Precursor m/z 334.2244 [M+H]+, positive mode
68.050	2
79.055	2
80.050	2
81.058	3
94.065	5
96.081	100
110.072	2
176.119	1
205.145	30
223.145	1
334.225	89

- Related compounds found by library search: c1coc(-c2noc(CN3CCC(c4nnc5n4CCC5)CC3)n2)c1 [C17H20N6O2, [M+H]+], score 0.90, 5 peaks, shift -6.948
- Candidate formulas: C17H27N5O2 (+1.9 ppm), C15H32N3O3P (-3.0 ppm), C17H35NOS2 (+3.4 ppm), C12H28ClN9 (+4.5 ppm), C14H31N5O2S (-8.2 ppm); 12 CHNOPSFCl formulas within 10 ppm
- So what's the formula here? C17H27N5O2
- Exercise: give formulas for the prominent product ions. 205.145 C11H17N4+; 96.081 C6H10N+; 94.065 C6H8N+
- Double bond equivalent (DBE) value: 7
- Connectivity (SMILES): CC1CN(C(=O)CN2CCC(c3nnc4n3CCC4)CC2)CCO1
- Instrument: Bruker timsTOF Pro 2
- Which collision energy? stepped 20/40/60 eV
- CCS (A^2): 184.4
